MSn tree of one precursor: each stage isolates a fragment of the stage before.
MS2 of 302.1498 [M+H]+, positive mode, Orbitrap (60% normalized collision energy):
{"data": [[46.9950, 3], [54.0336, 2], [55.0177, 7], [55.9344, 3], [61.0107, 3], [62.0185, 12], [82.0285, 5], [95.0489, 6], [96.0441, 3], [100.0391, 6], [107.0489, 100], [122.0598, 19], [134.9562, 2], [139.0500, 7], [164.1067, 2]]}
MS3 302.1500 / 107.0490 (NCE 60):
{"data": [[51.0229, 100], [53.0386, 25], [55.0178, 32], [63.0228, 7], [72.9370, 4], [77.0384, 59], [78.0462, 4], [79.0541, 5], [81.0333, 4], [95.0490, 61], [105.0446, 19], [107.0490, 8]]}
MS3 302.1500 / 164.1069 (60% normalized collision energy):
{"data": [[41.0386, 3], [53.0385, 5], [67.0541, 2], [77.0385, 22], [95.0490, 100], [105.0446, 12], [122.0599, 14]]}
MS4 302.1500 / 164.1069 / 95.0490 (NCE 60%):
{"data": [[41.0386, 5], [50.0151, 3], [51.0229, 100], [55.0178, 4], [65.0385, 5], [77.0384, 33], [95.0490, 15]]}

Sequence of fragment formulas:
C16H20N3O3+, minus C9H13N3O2 gives C7H7O+
C16H20N3O3+, minus C6H6N2O2 gives C10H14NO+, minus C4H7N gives C6H7O+
formula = C16H19N3O3
name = 2-METHOXY-N-[(4-PROPOXYPHENYL)METHYL]PYRIMIDINE-5-CARBOXAMIDE
smiles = CCCOc1ccc(CNC(=O)c2cnc(OC)nc2)cc1
